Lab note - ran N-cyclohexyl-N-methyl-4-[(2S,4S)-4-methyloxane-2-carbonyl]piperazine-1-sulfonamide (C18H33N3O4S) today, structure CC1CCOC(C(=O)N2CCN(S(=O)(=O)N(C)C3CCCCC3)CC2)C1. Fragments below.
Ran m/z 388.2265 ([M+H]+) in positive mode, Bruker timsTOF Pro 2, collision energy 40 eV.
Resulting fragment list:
DOMINANT (>30%)	99.0812 [C6H11O+]
INTERMEDIATE (5-30%)	81.0706 [C6H9+] 87.0924 [C4H11N2+] 213.1603 [C11H21N2O2+] 306.1495 [C12H24N3O4S+]
MINOR (<5%)	69.0704 [C5H9+] 79.0550 [C6H7+] 149.0385 180.0805
Ion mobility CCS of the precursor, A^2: 196.3
